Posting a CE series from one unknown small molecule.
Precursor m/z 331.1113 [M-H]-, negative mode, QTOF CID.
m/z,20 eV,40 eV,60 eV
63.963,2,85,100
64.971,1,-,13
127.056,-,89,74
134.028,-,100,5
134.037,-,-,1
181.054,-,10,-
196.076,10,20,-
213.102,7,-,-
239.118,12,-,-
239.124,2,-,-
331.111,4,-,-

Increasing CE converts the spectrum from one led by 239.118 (C15H15N2O-) to one led by 63.963 (O2S-).
{"fragments": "239.118 C15H15N2O-; 196.076 C13H10NO-; 181.054 C12H7NO-; 134.028 C4H8NO2S-; 127.056 C10H7-; 64.971 HO2S-; 63.963 O2S-", "formula": "C17H20N2O3S", "smiles": "CC(NC(=O)N1CCS(=O)(=O)CC1)c1cccc2ccccc12"}
